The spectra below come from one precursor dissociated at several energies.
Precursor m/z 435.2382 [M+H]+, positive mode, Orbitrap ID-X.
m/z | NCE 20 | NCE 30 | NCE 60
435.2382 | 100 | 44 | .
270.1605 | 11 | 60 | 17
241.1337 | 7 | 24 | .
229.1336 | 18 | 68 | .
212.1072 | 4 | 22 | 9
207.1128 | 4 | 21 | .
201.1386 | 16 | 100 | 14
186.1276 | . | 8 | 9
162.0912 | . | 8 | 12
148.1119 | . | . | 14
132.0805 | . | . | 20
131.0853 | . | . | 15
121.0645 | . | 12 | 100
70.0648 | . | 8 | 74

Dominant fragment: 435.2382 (C25H31N4O3+) at low energy, 121.0645 (C8H9O+) at high energy.
Which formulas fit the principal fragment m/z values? 270.1605 C16H20N3O+; 241.1337 C15H17N2O+; 229.1336 C14H17N2O+; 212.1072 C14H14NO+; 207.1128 C11H15N2O2+; 201.1386 C13H17N2+; 162.0912 C10H12NO+; 132.0805 C9H10N+
Which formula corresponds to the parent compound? C25H30N4O3
Which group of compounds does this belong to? Organic acids and derivatives > Carboxylic acids and derivatives
Identify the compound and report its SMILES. c1cc(CNC(=O)CN2CCC3(CC2)N=C(c2ccc(C)c(C)c2)C(=O)N3)cc(OC)c1
